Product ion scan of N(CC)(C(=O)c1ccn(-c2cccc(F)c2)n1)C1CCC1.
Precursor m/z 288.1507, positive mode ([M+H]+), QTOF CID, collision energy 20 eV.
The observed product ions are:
high (over 30%): 189.0465 [C10H6FN2O+], 234.1042 [C12H13FN3O+]. mid (5 to 30%): 288.1510 [C16H19FN3O+]. low (up to 5%): 216.0940 [C12H11FN3+].
